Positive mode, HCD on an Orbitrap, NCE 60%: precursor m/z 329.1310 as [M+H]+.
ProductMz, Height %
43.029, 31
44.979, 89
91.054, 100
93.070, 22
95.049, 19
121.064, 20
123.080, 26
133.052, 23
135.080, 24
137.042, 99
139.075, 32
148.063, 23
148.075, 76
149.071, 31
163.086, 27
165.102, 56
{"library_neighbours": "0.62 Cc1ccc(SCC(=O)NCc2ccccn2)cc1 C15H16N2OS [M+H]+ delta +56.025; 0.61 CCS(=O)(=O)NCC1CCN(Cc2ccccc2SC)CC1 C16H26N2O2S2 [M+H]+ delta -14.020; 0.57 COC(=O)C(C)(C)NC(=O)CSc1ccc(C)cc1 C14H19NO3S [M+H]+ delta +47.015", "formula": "C18H20N2O2S", "fragments": "165.102 C9H13N2O+; 148.075 C9H10NO+; 137.042 C8H9S+; 91.054 C7H7+; 44.979 CHS+", "smiles": "COc1cc(C=NNC(=O)CSc2ccccc2C)ccc1C", "name": "N'-(3-methoxy-4-methylbenzylidene)-2-[(2-methylphenyl)sulfanyl]acetohydrazide"}
